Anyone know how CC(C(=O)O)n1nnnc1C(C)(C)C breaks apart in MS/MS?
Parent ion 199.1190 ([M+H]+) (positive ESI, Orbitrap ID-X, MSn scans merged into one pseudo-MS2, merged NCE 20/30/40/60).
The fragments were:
# ABUNDANT (30-100%)
199.119 [C8H15N4O2+]; 156.102; 127.098 [C5H11N4+]; 100.039; 72.044; 57.070 [C4H9+]
# LESS ABUNDANT (5-30%)
84.081; 55.018 [C3H3O+]
